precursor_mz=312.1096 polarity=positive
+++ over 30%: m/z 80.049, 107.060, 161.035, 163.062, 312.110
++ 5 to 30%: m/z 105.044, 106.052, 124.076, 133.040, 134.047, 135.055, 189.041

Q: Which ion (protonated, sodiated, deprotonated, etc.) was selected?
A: [M+H]+
Q: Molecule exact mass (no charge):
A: 311.1018
Q: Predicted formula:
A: C15H13N5O3
Q: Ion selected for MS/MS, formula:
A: C15H14N5O3+
Q: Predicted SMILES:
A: COc1ccc(NC(=O)Nc2ccc3[nH]nnc(=O)c3c2)cc1
Q: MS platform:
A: Orbitrap ID-X
Q: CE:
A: NCE 20/30/60 merged
